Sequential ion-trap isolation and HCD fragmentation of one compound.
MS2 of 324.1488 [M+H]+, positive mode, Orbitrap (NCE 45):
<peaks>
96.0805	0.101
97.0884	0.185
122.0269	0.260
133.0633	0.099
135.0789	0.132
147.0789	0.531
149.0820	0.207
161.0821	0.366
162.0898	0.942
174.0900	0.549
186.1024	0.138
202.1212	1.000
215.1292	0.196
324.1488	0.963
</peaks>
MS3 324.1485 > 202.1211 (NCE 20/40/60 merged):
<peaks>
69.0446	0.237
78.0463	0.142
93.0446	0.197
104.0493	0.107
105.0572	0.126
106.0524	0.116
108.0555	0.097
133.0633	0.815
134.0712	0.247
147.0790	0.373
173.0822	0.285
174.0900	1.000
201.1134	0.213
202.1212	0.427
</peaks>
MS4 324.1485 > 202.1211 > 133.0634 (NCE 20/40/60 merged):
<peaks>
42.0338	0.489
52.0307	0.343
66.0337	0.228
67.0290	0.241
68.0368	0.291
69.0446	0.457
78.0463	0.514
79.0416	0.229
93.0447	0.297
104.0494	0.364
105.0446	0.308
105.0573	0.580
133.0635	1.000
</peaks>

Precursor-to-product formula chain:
C14H22N5O2S+ -(C3H8NO2S)-> C11H14N4+ -(C4H7N)-> C7H7N3+
1. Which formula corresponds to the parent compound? C14H21N5O2S
2. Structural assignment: C1CCN(c2cc(C)nc3ccnn23)CC1N(C)S(C)(=O)=O
